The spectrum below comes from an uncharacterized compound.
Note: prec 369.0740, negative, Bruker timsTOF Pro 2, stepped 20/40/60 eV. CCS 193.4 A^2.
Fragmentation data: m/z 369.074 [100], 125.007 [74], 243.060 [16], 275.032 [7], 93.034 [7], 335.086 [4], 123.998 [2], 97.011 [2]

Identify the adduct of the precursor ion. [M-H]-
Exact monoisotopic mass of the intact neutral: 370.0810
Report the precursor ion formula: C19H17N2O2S2-
Major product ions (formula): 335.086 C19H15N2O2S-; 275.032 C13H11N2OS2-; 243.060 C13H11N2OS-; 125.007 C6H5OS-; 93.034 C6H5O-
Any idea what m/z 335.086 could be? C19H15N2O2S-
What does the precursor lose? H2S (hydrogen sulfide) to 335.086
Which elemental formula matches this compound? C19H18N2O2S2
Index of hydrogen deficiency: 12
Groups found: thioether; benzene ring; thiophene; pyrimidine
2D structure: O=c1[nH]c(C2CSc3ccccc3O2)nc2sc3c(c12)CCCCC3
